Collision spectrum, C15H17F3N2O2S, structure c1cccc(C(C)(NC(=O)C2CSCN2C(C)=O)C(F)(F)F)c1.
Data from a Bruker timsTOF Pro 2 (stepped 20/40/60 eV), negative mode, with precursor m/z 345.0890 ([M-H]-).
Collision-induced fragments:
68.9958 19 CF3-
84.0453 3 C4H6NO-
187.0879 23 C11H11N2O-
229.0971 3 C13H13N2O2-
233.0749 3 C12H13N2OS-
243.0752 2 C11H10F3N2O-
257.0918 63 C12H12F3N2O-
269.0907 4 C13H12F3N2O-
274.0518 13 C12H11F3NOS-
303.0791 100 C13H14F3N2OS-
345.0892 52 C15H16F3N2O2S-
Collision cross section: 170.5
